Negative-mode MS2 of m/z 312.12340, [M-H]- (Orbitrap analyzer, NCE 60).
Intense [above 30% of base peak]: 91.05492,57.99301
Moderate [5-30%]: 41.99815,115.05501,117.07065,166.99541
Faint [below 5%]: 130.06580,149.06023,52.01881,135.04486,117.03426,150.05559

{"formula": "C18H19NO4", "fragments": "117.07065 C9H9-, 115.05501 C9H7-, 91.05492 C7H7-, 57.99301 CNO2-, 41.99815 CNO-", "diagnostic_ions": "41.99815 = cyanate", "smiles": "c1ccccc1CC(CN(O)C(=O)Cc1ccccc1)C(=O)O", "name": "CPA inhibitor"}
